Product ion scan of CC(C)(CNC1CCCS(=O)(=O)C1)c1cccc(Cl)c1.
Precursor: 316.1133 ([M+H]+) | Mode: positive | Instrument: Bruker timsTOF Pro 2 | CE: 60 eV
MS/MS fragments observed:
89.038 ... 5, 90.046 ... 4, 99.000 ... 6, 103.055 ... 10 "C8H7+", 104.063 ... 2 "C8H8+"
125.016 ... 100 "C7H6Cl+", 133.032 ... 3 "C5H9O2S+"
